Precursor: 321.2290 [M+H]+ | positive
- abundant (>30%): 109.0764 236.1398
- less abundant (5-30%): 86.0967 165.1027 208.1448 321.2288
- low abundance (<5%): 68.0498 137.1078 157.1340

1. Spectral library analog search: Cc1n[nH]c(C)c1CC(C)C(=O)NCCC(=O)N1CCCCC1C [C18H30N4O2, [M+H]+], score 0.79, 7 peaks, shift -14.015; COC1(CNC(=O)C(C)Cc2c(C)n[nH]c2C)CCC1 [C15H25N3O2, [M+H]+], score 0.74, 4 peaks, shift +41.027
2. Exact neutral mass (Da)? 320.2212
3. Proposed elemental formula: C17H28N4O2
4. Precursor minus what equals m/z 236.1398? C5H11N
5. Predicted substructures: amide, pyrazole
6. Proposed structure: Cc1n[nH]c(C)c1CC(C)C(=O)NC(C)C(=O)NC1CCCC1
7. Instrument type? Bruker timsTOF Pro 2
8. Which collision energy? 20/40/60 eV combined
9. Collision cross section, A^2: 178.9
